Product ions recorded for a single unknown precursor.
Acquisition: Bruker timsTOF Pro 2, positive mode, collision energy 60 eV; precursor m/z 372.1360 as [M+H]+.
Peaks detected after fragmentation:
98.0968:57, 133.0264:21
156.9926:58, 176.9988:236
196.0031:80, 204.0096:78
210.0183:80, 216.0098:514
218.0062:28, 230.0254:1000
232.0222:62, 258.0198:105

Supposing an [M+H]+ ion, M works out to 372.1360 - 1.0073 = 371.1287 Da.
Taking C17H20F3N3OS from the 95 candidates at 10 ppm (+2.2 ppm error, RDBE 8).
How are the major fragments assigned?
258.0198 C11H7F3NOS+, loss of C6H14N2
230.0254 C10H7F3NS+, loss of C7H14N2O
216.0098 C9H5F3NS+, loss of C8H16N2O
210.0183 C10H6F2NS+, loss of C7H15FN2O
204.0096 C8H5F3NS+, loss of C9H16N2O
196.0031 C9H4F2NS+, loss of C8H17FN2O
98.0968 C6H12N+, loss of C11H9F3N2OS
All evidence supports C17H20F3N3OS with the connectivity CC1CC(N)CCN1C(=O)CCc1nc2cc(C(F)(F)F)ccc2s1.
